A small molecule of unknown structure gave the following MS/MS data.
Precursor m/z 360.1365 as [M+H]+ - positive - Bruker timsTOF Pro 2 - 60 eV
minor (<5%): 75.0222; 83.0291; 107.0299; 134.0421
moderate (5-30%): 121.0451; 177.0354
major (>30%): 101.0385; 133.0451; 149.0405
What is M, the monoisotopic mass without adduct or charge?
359.1281
Note: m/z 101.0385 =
C8H5+
Which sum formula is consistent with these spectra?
C18H18FN3O4
How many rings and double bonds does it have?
11
Structural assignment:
C1C(OC)CN(C(=O)C2=Cc3cc(F)ccc3OC2)C1c1nnc(C)o1
